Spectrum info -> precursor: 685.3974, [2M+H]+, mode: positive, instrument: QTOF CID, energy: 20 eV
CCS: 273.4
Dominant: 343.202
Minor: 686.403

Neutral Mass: 342.1943
Formula: C20H26N2O3
